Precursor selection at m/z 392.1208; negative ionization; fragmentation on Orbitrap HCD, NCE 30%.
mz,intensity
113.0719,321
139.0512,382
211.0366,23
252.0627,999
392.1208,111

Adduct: [M-H]-
Fragments: 252.0627 C11H14N3S2-; 139.0512 C6H7N2O2-; 113.0719 C5H9N2O-
Formula: C17H23N5O2S2
Class: Organic acids and derivatives > Carboxylic acids and derivatives > Amino acids, peptides, and analogues
Groups: amide; urea; pyrrolidine; thiazole
Name: A66
Smiles: C(N)(=O)C1CCCN1C(=O)Nc1nc(C)c(-c2csc(C(C)(C)C)n2)s1
